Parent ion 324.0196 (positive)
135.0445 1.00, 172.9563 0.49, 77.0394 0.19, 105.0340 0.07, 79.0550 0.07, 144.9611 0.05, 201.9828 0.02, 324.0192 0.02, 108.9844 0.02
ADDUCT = [M+H]+
FORMULA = C15H11Cl2NO3
SMILES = c1(CNC(=O)c2c(Cl)cccc2Cl)cccc2c1OCO2
INSTRUMENT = Bruker timsTOF Pro 2
COLLISION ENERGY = 20/40/60 eV combined
CCS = 165.4
